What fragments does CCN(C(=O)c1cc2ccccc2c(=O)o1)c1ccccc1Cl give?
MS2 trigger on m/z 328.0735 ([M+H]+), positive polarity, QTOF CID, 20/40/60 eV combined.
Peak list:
# mz,INTENSITY
328.074,42
173.024,9
154.043,2
145.029,100
117.034,20
89.039,76
CCS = 169.2
